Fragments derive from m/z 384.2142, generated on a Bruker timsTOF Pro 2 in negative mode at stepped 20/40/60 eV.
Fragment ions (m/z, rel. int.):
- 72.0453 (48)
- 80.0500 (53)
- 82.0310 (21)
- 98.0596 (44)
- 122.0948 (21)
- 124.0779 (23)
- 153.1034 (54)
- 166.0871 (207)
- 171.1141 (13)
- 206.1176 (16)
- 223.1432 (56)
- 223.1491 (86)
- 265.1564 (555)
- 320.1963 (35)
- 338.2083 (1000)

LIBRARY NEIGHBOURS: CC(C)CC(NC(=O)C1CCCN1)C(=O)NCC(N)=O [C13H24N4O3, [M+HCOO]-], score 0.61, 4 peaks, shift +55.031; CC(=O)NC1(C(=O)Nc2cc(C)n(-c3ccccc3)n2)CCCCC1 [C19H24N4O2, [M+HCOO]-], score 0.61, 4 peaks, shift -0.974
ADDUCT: [M+HCOO]-
NEUTRAL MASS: 339.2158
FORMULA: C17H29N3O4
FRAGMENTS: 338.2083 C17H28N3O4-, 265.1564 C14H21N2O3-, 223.1432 C12H19N2O2-, 166.0871 C9H12NO2-, 153.1034 C8H13N2O-
SMILES: C1CCN(C(=O)C2(NC(C)=O)CCCCC2)CC1(O)CC(=O)NC
